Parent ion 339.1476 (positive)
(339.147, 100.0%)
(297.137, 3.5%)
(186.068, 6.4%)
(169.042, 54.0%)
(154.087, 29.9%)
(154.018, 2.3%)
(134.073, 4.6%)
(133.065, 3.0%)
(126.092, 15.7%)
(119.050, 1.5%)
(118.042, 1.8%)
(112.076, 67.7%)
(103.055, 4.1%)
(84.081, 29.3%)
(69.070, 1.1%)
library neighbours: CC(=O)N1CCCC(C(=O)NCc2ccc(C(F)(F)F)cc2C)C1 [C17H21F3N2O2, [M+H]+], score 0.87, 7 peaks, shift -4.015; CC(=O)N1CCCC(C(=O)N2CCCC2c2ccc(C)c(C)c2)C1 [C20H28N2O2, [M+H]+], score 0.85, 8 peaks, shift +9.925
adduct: [M+H]+
neutral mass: 338.1397
candidate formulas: C17H23ClN2O3 (+1.8 ppm), C20H19FN2O2 (-8.1 ppm), C12H21ClF2N6O (-8.9 ppm), C15H22ClF3N2O (+9.0 ppm); 53 CHNOPSFCl formulas within 10 ppm
formula: C17H23ClN2O3
fragments: 169.042 C9H10ClO+, 154.087 C8H12NO2+, 112.076 C6H10NO+
diagnostic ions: 84.081 = tetrahydropyridinium (piperidine type)
smiles: COc1ccc(CCNC(=O)C2CCCN(C(C)=O)C2)c(Cl)c1
instrument: Bruker timsTOF Pro 2
collision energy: 20/40/60 eV combined
ccs: 172.1
